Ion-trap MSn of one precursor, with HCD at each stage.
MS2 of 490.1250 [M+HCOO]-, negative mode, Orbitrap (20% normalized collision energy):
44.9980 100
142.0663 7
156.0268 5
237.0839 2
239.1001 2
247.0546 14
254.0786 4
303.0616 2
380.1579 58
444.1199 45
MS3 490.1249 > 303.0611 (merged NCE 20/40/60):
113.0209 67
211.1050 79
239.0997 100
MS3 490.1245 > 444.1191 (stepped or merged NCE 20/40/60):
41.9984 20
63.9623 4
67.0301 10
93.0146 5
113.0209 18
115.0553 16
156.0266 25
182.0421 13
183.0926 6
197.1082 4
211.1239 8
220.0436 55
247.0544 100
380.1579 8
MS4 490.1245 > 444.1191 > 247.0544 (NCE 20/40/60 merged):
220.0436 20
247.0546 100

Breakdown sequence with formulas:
C23H22F2N3O5S- -(CH2O2)-> C22H20F2N3O3S- -(C10H9F2NO)-> C12H11N2O2S-
formula	C22H21F2N3O3S
smiles	CC1=C(c2ccccc2)S(=O)(=O)N=C1N1CCCN(C(=O)c2cc(F)cc(F)c2)CC1
name	(3,5-DIFLUOROPHENYL)[4-(4-METHYL-1,1-DIOXIDO-5-PHENYL-3-ISOTHIAZOLYL)-1,4-DIAZEPAN-1-YL]METHANONE
